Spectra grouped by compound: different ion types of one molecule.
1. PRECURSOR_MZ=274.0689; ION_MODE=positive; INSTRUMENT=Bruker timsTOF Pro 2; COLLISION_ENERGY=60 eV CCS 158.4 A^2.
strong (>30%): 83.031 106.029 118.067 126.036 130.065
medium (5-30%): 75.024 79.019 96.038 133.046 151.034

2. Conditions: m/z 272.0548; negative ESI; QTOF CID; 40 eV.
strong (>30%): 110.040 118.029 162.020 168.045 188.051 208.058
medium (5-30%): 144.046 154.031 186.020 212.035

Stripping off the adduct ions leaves 273.0616 from 274.0689 as [M+H]+, 273.0621 from 272.0548 as [M-H]-.
{"formula": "C12H10F3NO3", "fragments": "from the [M+H]+ precursor, 118.067 C5H9FNO+; 106.029 C6H4NO+", "smiles": "Fc1cc(C(=O)O)ccc1NC(=O)C1CC(F)(F)C1", "name": "4-(3,3-difluorocyclobutaneamido)-3-fluorobenzoic acid"}
